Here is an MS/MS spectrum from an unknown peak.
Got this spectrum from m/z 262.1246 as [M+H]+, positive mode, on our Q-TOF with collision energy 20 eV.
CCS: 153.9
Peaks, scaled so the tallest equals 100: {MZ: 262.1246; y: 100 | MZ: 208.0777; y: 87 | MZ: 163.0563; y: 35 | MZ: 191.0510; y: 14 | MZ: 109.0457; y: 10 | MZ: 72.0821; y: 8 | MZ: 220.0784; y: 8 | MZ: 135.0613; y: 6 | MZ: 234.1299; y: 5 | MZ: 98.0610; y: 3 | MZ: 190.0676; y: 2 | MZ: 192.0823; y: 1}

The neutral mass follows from [M+H]+ as 262.1246 - 1.0073 = 261.1173 Da.
Formula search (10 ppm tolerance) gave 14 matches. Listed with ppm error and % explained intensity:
C6H18F2N5O2P +2.7 ppm, 98%
C15H16FNO2 +3.1 ppm, 99%
C10H17ClFN5 +6.4 ppm, 91%
C18H15NO +7.5 ppm, 91%
C8H13F2N7O +9.0 ppm, 95%
Rather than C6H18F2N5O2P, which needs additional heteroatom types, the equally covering C15H16FNO2 is selected (+3.1 ppm, RDBE 8).
Product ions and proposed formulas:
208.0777 C11H11FNO2+, loss of C4H6
191.0510 C11H8FO2+, loss of C4H9N
163.0563 C10H8FO+, loss of C5H9NO
109.0457 C7H6F+, loss of C8H11NO2; fluorobenzyl
72.0821 C4H10N+, loss of C11H7FO2
Cleavage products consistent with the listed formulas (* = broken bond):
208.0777 *N1C(=O)CC(Cc2ccc(F)cc2)C1=O
191.0510 *C(=O)CC(Cc1ccc(F)cc1)C(*)=O
109.0457 *Cc1ccc(F)cc1
72.0821 *N(*)CC(=C)C
All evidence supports C15H16FNO2 with the connectivity C=C(C)CN1C(=O)CC(Cc2ccc(F)cc2)C1=O.
